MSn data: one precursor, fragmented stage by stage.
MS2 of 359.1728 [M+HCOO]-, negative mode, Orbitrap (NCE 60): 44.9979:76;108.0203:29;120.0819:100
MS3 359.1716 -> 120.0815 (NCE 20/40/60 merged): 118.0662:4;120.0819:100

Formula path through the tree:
C18H23N4O4- -(C10H13N3O4)-> C8H10N-
Candidate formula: C17H22N4O2. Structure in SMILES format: n1(C2CCOCC2)cc(NC(=O)Nc2ccc(C)c(C)c2)cn1.
